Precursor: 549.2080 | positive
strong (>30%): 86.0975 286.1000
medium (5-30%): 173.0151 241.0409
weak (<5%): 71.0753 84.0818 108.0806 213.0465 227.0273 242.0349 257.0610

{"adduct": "[2M+Na]+", "formula": "C13H17N3OS", "rdbe": "7", "groups": "amide, tertiary amine, pyridine, thiophene", "smiles": "C(C)C(C(=O)Nc1nccc2sccc12)N(C)C", "name": "2-(dimethylamino)-N-{thieno[3,2-c]pyridin-4-yl}butanamide", "instrument": "Bruker timsTOF Pro 2", "collision_energy": "60 eV", "ccs": "239.6"}
